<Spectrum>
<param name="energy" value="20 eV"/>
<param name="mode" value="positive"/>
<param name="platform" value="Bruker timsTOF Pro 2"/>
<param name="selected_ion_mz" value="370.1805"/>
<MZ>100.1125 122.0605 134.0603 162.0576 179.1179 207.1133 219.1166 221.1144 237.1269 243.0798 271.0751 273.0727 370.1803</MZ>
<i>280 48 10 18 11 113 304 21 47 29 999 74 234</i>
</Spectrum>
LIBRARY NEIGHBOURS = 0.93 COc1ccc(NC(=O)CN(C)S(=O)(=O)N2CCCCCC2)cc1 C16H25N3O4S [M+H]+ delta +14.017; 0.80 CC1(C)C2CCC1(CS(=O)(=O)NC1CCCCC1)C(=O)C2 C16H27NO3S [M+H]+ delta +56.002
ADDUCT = [M+H]+
NEUTRAL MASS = 369.1722
CANDIDATE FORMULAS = C15H21F2N7O2 (+2.0 ppm), C17H27N3O4S (+2.7 ppm), C18H20FN7O (+5.1 ppm), C21H19N7 (+8.2 ppm); 61 CHNOPSFCl formulas within 10 ppm
FORMULA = C17H27N3O4S
PRECURSOR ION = C17H28N3O4S+
GROUPS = amide, methoxy, sulfonamide, benzene ring
SMILES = CCN(CC(=O)Nc1ccc(OC)cc1)S(=O)(=O)N1CCCCCC1
NAME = 2-[(azepane-1-sulfonyl)(ethyl)amino]-N-(4-methoxyphenyl)acetamide
